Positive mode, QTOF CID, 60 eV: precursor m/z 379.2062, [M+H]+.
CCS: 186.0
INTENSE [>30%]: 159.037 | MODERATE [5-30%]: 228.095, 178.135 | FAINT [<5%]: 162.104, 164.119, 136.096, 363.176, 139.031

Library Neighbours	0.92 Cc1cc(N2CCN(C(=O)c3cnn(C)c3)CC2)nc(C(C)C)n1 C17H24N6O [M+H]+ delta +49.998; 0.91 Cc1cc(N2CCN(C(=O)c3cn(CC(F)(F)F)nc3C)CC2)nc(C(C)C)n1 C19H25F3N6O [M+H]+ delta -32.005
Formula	C18H24F2N6O
Fragments	228.095 C10H12F2N3O+; 159.037 C6H5F2N2O+
Groups	amide; piperazine; pyrazole; pyrimidine
Smiles	Cc1cc(N2CCN(C(=O)c3cnn(C)c3C(F)F)CC2)nc(C(C)C)n1
